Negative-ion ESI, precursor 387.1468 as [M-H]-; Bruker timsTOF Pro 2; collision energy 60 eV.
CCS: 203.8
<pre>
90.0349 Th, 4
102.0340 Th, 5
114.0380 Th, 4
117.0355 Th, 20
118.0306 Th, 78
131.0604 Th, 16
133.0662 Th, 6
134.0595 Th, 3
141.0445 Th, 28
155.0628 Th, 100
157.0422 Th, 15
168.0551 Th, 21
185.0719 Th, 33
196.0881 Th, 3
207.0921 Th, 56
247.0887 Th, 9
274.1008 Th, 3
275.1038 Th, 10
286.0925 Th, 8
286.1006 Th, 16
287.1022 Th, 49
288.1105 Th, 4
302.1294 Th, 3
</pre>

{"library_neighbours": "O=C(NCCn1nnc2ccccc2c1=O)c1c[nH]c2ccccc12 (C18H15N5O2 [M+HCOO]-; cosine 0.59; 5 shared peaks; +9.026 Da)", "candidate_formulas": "C22H20N4O3 (+1.4 ppm), C12H27ClFN6O3P (-3.6 ppm), C19H24N4O3S (-7.3 ppm); 115 CHNOPSFCl formulas within 10 ppm", "formula": "C22H20N4O3", "fragments": "286.1006 C18H12N3O-, 185.0719 C11H9N2O-, 155.0628 C10H7N2-", "rdbe": "15", "smiles": "COc1ccccc1-c1cc(NC(=O)c2cc(C)no2)n(-c2ccc(C)cc2)n1"}
